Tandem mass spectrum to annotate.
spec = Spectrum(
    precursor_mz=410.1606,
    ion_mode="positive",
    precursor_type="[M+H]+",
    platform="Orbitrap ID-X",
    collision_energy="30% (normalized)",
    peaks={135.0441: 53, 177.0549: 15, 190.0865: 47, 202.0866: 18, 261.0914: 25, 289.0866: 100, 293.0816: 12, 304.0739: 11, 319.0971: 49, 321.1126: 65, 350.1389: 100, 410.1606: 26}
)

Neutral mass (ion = [M+H]+): 410.1606 - 1.0073 = 409.1533 Da.
Considering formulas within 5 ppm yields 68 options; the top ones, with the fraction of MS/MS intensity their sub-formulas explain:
C15H25ClFN5O5 +1.2 ppm, 84%
C14H25FN5O6P +1.7 ppm, 94%
C23H23NO6 +1.9 ppm, 100%
C13H21F2N7O6 +2.9 ppm, 94%
In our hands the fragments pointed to C23H23NO6: +1.9 ppm, RDBE 13.
Peak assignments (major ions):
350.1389 C21H20NO4+, loss of acetic acid (C2H4O2)
321.1126 C20H17O4+, loss of C3H7NO2
319.0971 C20H15O4+, loss of C3H9NO2
289.0866 C19H13O3+, loss of C4H11NO3
261.0914 C18H13O2+, loss of C5H11NO4
202.0866 C12H12NO2+, loss of C11H12O4
190.0865 C11H12NO2+, loss of C12H12O4
177.0549 C10H9O3+, loss of C13H15NO3
135.0441 C8H7O2+, loss of C15H17NO4; methylenedioxybenzyl or methoxybenzoyl
Explained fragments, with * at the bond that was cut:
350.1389 *C1Cc2cc3c(cc2C2N(C)Cc4c(ccc5c4OCO5)C12C)OCO3
202.0866 *C1N(C)Cc2c(ccc3c2OCO3)C1(*)C
The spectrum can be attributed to Acetylcorynoline, C23H23NO6, CN1Cc2c(ccc3c2OCO3)C2(C)C(OC(C)=O)Cc3cc4c(cc3C12)OCO4.
Classify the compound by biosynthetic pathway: Alkaloids / Tyrosine alkaloids / Isoquinoline alkaloids
Natural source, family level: Papaveraceae
